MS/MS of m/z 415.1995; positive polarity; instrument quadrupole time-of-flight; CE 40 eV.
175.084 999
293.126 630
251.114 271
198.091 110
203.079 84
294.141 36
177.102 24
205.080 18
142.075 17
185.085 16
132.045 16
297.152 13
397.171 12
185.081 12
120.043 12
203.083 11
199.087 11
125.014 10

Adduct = [M+Na]+
Neutral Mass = 392.2100
Formula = C24H28N2O3
Fragments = 293.126 C16H18N2NaO2+, 251.114 C14H16N2NaO+, 175.084 C8H12N2NaO+
Groups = amide; lactam; benzene ring; piperidine
Smiles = CCc1ccccc1OC(C(=O)N1CCCC2(CNC(=O)C2)C1)c1ccccc1
